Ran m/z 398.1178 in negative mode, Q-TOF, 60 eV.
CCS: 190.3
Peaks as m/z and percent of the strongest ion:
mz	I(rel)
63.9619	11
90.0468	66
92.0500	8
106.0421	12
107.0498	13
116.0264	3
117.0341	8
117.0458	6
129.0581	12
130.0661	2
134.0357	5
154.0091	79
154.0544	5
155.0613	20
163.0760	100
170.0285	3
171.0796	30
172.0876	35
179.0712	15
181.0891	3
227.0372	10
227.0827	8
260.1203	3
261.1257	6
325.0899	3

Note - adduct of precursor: [M-H]-
Neutral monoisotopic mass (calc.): 399.1253
What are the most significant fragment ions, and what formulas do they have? 172.0876 C10H10N3-, 163.0760 C10H11O2-, 90.0468 C7H6-
Single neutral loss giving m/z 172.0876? C10H10O4S
Neutral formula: C20H21N3O4S
Molecular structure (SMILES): CCOC(=O)Cc1cccc(S(=O)(=O)Nc2cc(C)nn2-c2ccccc2)c1
